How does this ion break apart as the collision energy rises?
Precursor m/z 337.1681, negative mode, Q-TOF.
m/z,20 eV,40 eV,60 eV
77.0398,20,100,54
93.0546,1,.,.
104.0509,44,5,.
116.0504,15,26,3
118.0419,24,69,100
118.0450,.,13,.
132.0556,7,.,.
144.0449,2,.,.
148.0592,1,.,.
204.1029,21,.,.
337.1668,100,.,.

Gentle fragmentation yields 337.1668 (C19H21N4O2-) as the main ion, while stronger fragmentation makes 118.0419 (C6H4N3-) the main ion.
Question: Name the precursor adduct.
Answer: [M-H]-
Question: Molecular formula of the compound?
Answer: C19H22N4O2
Question: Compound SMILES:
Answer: CC(C)OCc1ccc(CNC(=O)Cn2nnc3ccccc32)cc1
Question: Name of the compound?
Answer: 2-(1H-1,2,3-benzotriazol-1-yl)-N-({4-[(propan-2-yloxy)methyl]phenyl}methyl)acetamide
